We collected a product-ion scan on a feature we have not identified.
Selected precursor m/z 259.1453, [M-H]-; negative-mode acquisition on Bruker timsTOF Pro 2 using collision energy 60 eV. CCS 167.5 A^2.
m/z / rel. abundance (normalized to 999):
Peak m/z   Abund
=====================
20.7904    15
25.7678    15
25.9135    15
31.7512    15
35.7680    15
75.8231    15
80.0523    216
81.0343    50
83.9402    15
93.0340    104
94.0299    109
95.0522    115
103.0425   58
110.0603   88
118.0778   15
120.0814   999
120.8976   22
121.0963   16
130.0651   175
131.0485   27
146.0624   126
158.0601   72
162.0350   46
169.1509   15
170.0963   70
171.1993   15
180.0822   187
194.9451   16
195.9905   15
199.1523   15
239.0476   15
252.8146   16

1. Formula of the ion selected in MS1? C15H19N2O2-
2. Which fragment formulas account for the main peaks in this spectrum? 146.0624 C9H8NO-; 130.0651 C9H8N-; 120.0814 C8H10N-; 94.0299 C5H4NO-; 93.0340 C6H5O-
3. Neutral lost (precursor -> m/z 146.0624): C6H11NO
4. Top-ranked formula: C15H20N2O2
5. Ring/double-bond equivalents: 7
6. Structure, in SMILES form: Cc1ccc(NC(=O)C2CCCCC(=O)N2)c(C)c1
